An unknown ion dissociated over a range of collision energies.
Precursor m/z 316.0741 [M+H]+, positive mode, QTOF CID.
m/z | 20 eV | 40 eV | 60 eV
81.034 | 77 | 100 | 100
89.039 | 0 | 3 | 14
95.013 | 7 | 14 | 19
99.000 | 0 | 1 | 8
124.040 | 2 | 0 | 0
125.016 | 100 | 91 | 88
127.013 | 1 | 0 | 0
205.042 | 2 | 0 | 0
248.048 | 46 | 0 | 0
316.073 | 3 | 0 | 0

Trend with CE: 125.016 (C7H6Cl+) dominant early, 81.034 (C5H5O+) dominant late.
1. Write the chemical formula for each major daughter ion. 248.048 C13H11ClNO2+; 125.016 C7H6Cl+; 95.013 C5H3O2+; 89.039 C7H5+; 81.034 C5H5O+
2. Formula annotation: C17H14ClNO3
3. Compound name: N-[(4-chlorophenyl)methyl]-N-[(furan-2-yl)methyl]furan-2-carboxamide
4. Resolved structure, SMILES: O=C(c1ccco1)N(Cc1ccc(Cl)cc1)Cc1ccco1
